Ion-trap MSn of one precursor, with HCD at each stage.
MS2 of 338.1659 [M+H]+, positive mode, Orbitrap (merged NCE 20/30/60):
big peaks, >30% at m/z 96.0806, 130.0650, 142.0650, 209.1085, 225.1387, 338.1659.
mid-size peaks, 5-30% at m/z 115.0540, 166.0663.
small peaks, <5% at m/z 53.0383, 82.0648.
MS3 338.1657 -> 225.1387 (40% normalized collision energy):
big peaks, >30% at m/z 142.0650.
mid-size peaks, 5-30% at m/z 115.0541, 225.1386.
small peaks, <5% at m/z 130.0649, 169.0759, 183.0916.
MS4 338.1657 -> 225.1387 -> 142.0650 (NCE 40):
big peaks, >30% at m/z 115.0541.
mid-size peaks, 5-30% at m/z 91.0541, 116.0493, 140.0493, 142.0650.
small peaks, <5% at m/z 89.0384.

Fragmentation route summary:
C20H21FN3O+ -(C5H4FNO)-> C15H17N2+ -(C5H9N)-> C10H8N+
Question: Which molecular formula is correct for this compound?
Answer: C20H20FN3O
Question: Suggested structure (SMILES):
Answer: c12ccccc1nccc2CN1CCC(COc2ccc(F)cn2)C1
